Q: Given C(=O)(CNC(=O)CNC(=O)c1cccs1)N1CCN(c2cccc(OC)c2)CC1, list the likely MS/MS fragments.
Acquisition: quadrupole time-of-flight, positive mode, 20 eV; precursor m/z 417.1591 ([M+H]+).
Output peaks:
strong, >30%:
193.1342 [C11H17N2O+],250.1557 [C13H20N3O2+],417.1600 [C20H25N4O4S+]
medium, 5-30%:
168.0125 [C7H6NO2S+]
weak, <5%:
225.0330 [C9H9N2O3S+],399.1498 [C20H23N4O3S+]
